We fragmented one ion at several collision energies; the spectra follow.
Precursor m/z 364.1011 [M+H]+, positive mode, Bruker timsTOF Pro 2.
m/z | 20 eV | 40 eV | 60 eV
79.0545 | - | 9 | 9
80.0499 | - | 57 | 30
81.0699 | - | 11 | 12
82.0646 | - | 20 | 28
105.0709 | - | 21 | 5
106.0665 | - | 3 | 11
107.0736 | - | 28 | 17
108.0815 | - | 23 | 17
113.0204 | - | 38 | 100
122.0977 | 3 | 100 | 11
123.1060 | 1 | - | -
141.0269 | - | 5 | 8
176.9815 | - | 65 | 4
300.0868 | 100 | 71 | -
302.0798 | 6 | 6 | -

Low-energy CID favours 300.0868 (C14H16F2NO2S+), whereas high-energy CID favours 113.0204 (C6H3F2+).
Q: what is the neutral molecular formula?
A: C15H19F2NO5S
Q: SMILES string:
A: C1CN(S(=O)(=O)c2cc(F)cc(F)c2)CCC1(O)C(C)(C)C(=O)O
Q: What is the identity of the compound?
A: 2-[1-(3,5-difluorobenzenesulfonyl)-4-hydroxypiperidin-4-yl]-2-methylpropanoic acid
